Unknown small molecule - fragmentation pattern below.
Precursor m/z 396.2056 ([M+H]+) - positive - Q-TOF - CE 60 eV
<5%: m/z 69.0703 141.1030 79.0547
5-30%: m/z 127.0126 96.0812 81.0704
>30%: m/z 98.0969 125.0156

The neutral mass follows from [M+H]+ as 396.2056 - 1.0073 = 395.1983 Da.
Formula: C20H30ClN3O3, +1.9 ppm, RDBE 7 (one of 66 candidates at 10 ppm).
Working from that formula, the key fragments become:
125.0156 C7H6Cl+, loss of C13H25N3O3; chlorobenzyl
98.0969 C6H12N+, loss of C14H19ClN2O3
96.0812 C6H10N+, loss of C14H21ClN2O3
81.0704 C6H9+, loss of C14H22ClN3O3
69.0703 C5H9+, loss of C15H22ClN3O3
Substructure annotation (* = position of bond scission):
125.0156 *C(*)c1ccccc1Cl
98.0969 *C1CCCN(*)CC1
96.0812 *C1CCCN(*)CC1
Best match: CC(C)C(NC(=O)N1CCCC(N(C)CC(=O)O)CC1)c1ccccc1Cl [C20H30ClN3O3]
